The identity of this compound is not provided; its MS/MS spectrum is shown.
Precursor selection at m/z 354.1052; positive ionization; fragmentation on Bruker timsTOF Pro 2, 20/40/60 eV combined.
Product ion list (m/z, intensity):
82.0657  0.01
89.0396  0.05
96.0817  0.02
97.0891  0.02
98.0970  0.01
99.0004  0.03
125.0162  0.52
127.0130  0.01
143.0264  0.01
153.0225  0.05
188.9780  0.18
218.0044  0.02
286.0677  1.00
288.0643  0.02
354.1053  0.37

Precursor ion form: [M+H]+
What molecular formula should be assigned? C16H20ClN3O2S
Elucidated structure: Cc1ccc(S(=O)(=O)N2CCC(Cn3cccn3)CC2)cc1Cl
